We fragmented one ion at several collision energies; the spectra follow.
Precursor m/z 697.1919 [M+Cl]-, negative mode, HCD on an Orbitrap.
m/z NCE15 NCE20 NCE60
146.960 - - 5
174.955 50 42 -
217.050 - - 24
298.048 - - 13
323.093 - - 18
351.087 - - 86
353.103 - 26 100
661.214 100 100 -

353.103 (C20H17O6-) becomes the base peak at high energy, while 661.214 (C32H37O15-) holds that role at low energy.
Q: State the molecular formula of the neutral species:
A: C32H38O15
Q: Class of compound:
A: Phenylpropanoids and polyketides / Flavonoids
Q: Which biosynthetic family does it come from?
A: Shikimates and Phenylpropanoids; Flavonoids
Q: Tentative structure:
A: CC(C)=CCc1c(OC2OC(CO)C(O)C(O)C2O)cc(O)c2c(=O)c(OC3OC(C)C(O)C(O)C3O)c(-c3ccc(O)cc3)oc12
Q: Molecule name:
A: Epimedoside A
